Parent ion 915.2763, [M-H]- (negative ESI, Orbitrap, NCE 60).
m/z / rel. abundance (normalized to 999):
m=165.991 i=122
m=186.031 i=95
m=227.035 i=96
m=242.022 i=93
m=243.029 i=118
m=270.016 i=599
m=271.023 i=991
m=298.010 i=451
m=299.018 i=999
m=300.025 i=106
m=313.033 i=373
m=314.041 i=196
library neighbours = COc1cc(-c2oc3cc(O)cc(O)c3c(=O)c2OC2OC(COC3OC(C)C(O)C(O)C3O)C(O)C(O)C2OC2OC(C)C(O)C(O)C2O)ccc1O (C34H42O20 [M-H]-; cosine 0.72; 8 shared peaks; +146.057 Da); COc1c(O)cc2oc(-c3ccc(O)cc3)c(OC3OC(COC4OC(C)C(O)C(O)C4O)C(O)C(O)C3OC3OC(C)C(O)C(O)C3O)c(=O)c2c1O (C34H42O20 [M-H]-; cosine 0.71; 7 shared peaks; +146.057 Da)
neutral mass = 916.2849
formula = C40H52O24
smiles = COc1c(OC2OC(C)C(O)C(O)C2O)cc2oc(-c3ccc(O)cc3)c(OC3OC(COC4OC(C)C(O)C(O)C4O)C(O)C(O)C3OC3OC(C)C(O)C(O)C3O)c(=O)c2c1O
